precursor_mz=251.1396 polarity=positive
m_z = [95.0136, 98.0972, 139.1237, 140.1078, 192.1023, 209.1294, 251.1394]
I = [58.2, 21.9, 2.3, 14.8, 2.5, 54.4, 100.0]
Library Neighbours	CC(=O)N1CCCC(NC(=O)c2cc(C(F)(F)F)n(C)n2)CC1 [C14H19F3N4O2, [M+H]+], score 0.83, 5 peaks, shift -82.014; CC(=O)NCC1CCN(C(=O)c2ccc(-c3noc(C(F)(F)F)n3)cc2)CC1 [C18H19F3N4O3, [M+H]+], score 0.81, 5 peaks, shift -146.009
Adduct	[M+H]+
Formula	C13H18N2O3
Rdbe	6
Smiles	CC(=O)N1CCC(CNC(=O)c2ccoc2)CC1
Instrument	Bruker timsTOF Pro 2
Collision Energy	20 eV
Ccs	153.8
